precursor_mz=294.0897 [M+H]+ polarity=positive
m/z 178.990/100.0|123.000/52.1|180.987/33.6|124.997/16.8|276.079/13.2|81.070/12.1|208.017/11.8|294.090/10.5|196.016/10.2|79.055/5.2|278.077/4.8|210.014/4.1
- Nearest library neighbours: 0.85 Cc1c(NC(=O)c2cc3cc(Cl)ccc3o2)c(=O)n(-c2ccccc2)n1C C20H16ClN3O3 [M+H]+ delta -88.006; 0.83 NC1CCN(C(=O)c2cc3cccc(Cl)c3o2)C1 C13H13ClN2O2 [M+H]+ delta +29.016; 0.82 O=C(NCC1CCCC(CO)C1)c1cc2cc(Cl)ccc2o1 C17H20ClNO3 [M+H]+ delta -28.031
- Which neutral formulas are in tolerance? C7H18Cl2FN5O2 (+0.9 ppm), C15H16ClNO3 (+1.9 ppm), C13H15N3O3S (-3.4 ppm), C8H13ClFN7O2 (+7.1 ppm); 42 CHNOPSFCl formulas within 10 ppm
- Neutral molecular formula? C15H16ClNO3
- In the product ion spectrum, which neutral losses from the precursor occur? H2O (water) to 276.079
- In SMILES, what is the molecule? c1ccc2oc(C(=O)NCC(CO)C3CC3)c(Cl)c2c1
- So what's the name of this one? 3-chloro-N-(2-cyclopropyl-3-hydroxypropyl)-1-benzofuran-2-carboxamide
- Instrument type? Bruker timsTOF Pro 2
- Collision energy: stepped 20/40/60 eV
- Collision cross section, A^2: 164.4
